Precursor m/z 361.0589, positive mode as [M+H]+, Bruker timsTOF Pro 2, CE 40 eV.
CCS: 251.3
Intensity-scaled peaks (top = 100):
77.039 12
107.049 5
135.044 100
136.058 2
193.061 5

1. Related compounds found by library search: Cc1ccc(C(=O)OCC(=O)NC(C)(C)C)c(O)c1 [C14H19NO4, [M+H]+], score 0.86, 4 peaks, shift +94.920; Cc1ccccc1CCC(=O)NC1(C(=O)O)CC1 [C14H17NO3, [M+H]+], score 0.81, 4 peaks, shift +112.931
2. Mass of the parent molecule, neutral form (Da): 360.0504
3. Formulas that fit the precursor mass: C15H12N4O5S (-3.4 ppm), C13H11F3N4O3S (+3.4 ppm), C14H4F4N8 (+5.9 ppm), C15H10ClFN6O2 (-6.0 ppm), C7H16F4N4O4S2 (-9.1 ppm); 158 CHNOPSFCl formulas within 10 ppm
4. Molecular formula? C13H11F3N4O3S
5. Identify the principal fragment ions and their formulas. 135.044 C8H7O2+, 107.049 C7H7O+, 77.039 C6H5+
6. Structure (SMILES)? C(=O)(CNC(=O)c1ccc(OC)cc1)Nc1nnc(C(F)(F)F)s1
